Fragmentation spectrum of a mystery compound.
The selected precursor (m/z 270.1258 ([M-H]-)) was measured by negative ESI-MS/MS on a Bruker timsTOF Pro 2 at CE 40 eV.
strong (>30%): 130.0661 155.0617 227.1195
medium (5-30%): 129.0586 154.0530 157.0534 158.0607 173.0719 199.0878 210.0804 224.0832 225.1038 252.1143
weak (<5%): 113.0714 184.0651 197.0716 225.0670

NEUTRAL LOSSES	CHNO (isocyanic acid) to 227.1195
FORMULA	C15H17N3O2
RDBE	9
NAME	(2R)-1-(5-methyl-1H-indole-2-carbonyl)pyrrolidine-2-carboxamide
SMILES	Cc1ccc2[nH]c(C(=O)N3CCCC3C(N)=O)cc2c1
